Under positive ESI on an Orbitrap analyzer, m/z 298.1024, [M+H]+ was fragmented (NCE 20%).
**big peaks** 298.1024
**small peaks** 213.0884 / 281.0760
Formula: C13H13F6N
Fragments: 213.0884 C12H12F3+
Smiles: FC(F)(F)c1cc(C2CCCCN2)cc(C(F)(F)F)c1
Name: (2S)-2-[3,5-bis(trifluoromethyl)phenyl]piperidine
